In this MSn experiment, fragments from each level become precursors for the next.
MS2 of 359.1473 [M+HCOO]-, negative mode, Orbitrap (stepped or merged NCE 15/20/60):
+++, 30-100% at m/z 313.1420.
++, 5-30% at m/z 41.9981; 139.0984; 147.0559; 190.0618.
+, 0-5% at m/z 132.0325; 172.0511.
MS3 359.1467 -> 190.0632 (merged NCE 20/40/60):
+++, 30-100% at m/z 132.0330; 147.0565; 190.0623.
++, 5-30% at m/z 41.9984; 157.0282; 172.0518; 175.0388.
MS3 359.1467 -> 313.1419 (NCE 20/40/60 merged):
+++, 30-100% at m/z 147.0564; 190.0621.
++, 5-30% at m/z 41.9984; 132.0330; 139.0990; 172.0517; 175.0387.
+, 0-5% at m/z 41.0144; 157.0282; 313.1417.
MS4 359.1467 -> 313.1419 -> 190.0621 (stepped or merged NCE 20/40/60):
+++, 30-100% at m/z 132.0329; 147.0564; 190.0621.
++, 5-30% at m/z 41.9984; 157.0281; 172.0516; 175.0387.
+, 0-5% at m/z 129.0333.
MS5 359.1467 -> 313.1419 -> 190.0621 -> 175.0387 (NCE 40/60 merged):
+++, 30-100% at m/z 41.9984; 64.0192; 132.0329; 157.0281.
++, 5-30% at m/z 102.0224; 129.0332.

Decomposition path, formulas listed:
C16H19N6O4- -(C7H11N3O2)-> C9H8N3O2-
C16H19N6O4- -(CH2O2)-> C15H17N6O2- -(C6H9N3)-> C9H8N3O2- -(CH3)-> C8H5N3O2-
Formula	C15H18N6O2
Smiles	CC(C)c1n[nH]c(CNC(=O)c2ccc3[nH]c(=O)n(C)c3c2)n1
